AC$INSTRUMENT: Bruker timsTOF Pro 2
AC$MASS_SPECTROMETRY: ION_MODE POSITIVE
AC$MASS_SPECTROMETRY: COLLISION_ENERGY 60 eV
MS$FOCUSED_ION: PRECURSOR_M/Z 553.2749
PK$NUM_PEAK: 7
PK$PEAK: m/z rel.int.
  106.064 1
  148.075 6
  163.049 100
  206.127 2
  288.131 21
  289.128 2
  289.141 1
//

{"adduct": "[2M+Na]+", "formula": "C13H19N3O3", "groups": "carboxylic acid, amide, piperidine, pyrazole", "smiles": "Cc1cc(C(=O)N2CCCCC2CC(=O)O)nn1C"}
